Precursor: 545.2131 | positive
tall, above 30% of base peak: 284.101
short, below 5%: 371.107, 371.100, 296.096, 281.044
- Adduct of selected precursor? [2M+Na]+
- Neutral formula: C13H15N3O3
- Assign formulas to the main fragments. 284.101 C13H15N3NaO3+
- MS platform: Bruker timsTOF Pro 2
- Collision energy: 20 eV
